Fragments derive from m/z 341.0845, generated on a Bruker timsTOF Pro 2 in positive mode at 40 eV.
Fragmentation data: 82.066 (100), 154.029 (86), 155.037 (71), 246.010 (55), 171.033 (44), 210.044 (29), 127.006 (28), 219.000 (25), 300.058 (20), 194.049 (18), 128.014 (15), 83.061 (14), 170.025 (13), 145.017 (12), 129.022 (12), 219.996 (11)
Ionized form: [M+H]+
Neutral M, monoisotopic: 340.0761
Suggest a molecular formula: C14H17ClN4O2S
Q: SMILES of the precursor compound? C1CC=CCN1c1ncc(S(=O)(=O)NC(C)CC#N)cc1Cl
